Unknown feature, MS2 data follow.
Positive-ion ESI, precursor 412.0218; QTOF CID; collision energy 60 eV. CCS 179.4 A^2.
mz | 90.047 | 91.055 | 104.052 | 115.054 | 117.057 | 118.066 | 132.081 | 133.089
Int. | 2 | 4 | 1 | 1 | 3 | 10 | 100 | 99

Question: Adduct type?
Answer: [M+H]+
Question: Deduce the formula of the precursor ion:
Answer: C17H19BrNO4S+
Question: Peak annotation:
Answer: 133.089 C9H11N+; 132.081 C9H10N+; 118.066 C8H8N+
Question: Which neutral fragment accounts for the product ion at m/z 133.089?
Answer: C8H8BrO4S
Question: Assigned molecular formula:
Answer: C17H18BrNO4S
Question: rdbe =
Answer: 9
Question: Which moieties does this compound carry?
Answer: methoxy, aniline nitrogen, sulfonamide, benzene ring, aryl bromide
Question: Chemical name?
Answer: 1-(4-bromo-2,5-dimethoxybenzenesulfonyl)-1,2,3,4-tetrahydroquinoline
Question: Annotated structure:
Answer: COc1cc(S(=O)(=O)N2CCCc3ccccc32)c(OC)cc1Br
